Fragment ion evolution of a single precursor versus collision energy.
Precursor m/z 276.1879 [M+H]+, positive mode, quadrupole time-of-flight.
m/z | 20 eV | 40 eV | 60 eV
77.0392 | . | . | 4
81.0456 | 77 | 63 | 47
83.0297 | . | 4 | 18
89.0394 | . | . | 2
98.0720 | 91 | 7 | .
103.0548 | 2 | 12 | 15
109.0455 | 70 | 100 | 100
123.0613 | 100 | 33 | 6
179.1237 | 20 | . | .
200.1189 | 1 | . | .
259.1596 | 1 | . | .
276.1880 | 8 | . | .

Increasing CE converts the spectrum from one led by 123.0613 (C8H8F+) to one led by 109.0455 (C7H6F+).
1. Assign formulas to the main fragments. 179.1237 C12H16F+, 123.0613 C8H8F+, 109.0455 C7H6F+, 103.0548 C8H7+, 98.0720 C4H8N3+, 81.0456 C4H5N2+
2. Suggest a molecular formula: C16H22FN3
3. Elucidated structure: CC(C)(C)CC(NCc1ncc[nH]1)c1ccc(F)cc1
